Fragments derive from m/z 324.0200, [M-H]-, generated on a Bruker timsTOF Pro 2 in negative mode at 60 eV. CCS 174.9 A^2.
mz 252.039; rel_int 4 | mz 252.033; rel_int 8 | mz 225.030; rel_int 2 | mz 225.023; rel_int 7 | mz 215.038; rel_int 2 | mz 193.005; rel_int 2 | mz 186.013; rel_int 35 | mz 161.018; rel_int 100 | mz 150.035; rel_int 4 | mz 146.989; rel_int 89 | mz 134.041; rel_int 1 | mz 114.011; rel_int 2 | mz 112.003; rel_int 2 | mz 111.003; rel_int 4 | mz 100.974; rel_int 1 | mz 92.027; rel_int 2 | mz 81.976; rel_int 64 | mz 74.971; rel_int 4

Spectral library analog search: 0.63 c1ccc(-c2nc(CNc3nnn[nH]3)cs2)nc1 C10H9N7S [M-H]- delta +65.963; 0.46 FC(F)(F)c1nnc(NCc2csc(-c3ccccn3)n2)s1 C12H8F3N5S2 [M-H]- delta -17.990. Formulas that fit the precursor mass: C12H9F2N5S2 (+1.6 ppm), C7H14Cl2FN3O6 (+8.9 ppm), C17H9FNO3P (-9.6 ppm); 93 CHNOPSFCl formulas within 10 ppm. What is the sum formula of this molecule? C12H9F2N5S2. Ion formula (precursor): C12H8F2N5S2-. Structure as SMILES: N(Cc1csc(-c2ccccn2)n1)c1nnc(C(F)F)s1.
